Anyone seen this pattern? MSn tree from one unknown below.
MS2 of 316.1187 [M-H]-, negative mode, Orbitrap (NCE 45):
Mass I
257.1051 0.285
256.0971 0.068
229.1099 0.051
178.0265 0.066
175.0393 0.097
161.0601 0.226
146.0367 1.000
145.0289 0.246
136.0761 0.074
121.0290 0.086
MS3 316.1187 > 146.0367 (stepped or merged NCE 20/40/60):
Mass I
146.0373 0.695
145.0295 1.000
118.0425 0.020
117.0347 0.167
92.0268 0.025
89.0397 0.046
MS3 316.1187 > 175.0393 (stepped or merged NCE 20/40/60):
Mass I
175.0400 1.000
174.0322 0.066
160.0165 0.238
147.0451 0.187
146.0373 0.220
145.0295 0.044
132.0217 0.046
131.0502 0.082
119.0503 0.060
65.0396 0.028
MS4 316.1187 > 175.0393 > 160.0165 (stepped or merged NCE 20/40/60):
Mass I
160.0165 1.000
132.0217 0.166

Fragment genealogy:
C17H18NO5- -(C8H12NO3)-> C9H6O2-
C17H18NO5- -(C7H11NO2)-> C10H7O3- -(CH3)-> C9H4O3-
1. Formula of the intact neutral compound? C17H19NO5
2. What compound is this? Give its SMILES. COc1ccc2c(c1)C=C(C(=O)N1CCC(C(=O)O)CC1)CO2
